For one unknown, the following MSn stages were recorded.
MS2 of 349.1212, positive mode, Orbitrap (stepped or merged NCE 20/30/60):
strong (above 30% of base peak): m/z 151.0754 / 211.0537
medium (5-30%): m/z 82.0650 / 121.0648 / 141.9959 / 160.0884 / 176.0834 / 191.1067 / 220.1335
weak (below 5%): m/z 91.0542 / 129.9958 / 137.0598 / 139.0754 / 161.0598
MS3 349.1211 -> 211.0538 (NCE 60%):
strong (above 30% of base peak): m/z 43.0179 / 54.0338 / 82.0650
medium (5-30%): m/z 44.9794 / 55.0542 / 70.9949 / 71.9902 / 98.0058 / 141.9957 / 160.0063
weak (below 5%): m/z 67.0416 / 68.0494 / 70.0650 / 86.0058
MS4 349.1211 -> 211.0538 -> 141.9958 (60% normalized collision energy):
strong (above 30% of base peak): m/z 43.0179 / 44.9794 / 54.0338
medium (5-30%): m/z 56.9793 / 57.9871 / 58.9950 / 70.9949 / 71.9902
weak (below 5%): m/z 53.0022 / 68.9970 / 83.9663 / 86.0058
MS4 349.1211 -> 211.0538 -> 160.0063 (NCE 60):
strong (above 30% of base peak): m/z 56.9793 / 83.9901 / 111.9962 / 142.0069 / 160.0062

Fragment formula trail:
C17H21N2O4S+ -(C8H10O2)-> C9H11N2O2S+ -(C4H7N)-> C5H4NO2S+
Q: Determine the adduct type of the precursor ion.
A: [M+H]+
Q: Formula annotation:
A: C17H20N2O4S
Q: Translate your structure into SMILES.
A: O=C(O)c1csc(CN2CCCC2c2ccc(OC)cc2OC)n1
